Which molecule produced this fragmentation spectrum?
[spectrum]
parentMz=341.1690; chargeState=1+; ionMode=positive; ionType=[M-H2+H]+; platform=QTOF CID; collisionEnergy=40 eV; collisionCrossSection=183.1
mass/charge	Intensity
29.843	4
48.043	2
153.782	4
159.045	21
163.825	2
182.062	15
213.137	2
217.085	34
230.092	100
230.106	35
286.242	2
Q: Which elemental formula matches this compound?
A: C15H21F3N6
Q: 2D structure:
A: CCCn1ncnc1CN1CCCC(c2ncc(C(F)(F)F)[nH]2)C1
